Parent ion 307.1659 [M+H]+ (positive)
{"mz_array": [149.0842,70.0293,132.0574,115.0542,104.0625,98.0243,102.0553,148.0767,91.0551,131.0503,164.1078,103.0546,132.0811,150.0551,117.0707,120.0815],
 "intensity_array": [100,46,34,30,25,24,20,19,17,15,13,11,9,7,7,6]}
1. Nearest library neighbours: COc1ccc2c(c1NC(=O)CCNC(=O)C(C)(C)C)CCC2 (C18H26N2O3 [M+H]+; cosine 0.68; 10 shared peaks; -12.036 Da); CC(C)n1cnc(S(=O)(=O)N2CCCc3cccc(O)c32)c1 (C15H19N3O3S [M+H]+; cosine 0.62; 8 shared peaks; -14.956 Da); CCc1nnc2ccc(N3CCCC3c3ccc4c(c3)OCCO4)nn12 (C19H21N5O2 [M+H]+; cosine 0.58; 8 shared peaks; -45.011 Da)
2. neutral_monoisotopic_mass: 306.1580
3. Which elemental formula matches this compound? C16H22N2O4
4. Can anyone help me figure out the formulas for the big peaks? 149.0842 C9H11NO+; 132.0574 C9H8O+; 115.0542 C9H7+; 104.0625 C8H8+; 70.0293 C3H4NO+
5. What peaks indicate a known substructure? 91.0551 = benzyl/tropylium
6. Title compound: ethyl N-{2-[(5-methoxy-2,3-dihydro-1H-inden-4-yl)carbamoyl]ethyl}carbamate
7. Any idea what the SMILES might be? CCOC(=O)NCCC(=O)Nc1c(OC)ccc2c1CCC2
8. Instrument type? Bruker timsTOF Pro 2
9. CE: 60 eV
10. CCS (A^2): 174.8
